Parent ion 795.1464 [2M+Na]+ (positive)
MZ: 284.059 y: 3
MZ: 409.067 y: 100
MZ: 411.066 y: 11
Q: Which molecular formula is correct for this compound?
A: C15H18N2O8S
Q: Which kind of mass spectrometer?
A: Bruker timsTOF Pro 2
Q: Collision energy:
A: 40 eV
Q: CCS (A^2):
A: 272.1
